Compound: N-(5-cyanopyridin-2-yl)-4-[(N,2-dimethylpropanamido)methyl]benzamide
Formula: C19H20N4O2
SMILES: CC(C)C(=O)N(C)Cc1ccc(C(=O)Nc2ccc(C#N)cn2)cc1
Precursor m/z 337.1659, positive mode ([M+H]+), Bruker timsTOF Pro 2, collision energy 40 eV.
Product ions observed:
89.0388 47
90.0459 37
91.0544 65
105.0337 108
105.0575 42
118.0414 114
119.0733 50
120.0810 116
130.0654 29
133.0523 133
148.0760 761
175.0996 32
190.1223 59
208.0879 176
218.1181 999
236.0823 80
